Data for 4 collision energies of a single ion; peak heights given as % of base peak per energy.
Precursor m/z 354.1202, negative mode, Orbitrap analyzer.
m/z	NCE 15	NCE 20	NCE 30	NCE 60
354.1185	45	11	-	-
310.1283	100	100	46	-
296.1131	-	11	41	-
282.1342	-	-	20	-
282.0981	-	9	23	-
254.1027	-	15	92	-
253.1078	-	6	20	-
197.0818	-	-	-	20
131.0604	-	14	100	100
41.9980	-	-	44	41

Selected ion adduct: [M-H]-
Which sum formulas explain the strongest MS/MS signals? 296.1131 C15H14N5O2-, 282.1342 C15H16N5O-, 282.0981 C14H12N5O2-, 254.1027 C13H12N5O-, 41.9980 CNO-
Composition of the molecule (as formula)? C17H17N5O4
SMILES: Cc1ccccc1N1CCn2c1nc1c2c(=O)n(CC(=O)O)c(=O)n1C
